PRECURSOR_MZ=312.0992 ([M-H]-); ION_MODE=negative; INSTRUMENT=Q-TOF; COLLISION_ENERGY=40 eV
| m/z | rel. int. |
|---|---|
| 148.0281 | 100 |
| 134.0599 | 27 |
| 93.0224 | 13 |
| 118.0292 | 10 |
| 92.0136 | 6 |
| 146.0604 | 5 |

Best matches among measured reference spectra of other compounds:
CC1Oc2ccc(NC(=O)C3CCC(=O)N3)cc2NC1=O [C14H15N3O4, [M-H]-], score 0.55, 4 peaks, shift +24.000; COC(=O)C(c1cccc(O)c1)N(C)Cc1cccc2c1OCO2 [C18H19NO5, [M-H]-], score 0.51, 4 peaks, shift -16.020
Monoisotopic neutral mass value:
313.1063
Candidate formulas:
C16H15N3O4 (+0.7 ppm), C17H11N7 (-3.6 ppm), C7H14F3N9S (+6.3 ppm); 46 CHNOPSFCl formulas within 10 ppm
Chemical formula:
C16H15N3O4
Key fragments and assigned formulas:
148.0281 C7H4N2O2-, 134.0599 C8H8NO-, 118.0292 C7H4NO-
Anyone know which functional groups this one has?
alcohol, aniline nitrogen, benzene ring, furan
What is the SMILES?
OCC1CN(Cc2nc(-c3ccco3)no2)c2ccccc2O1
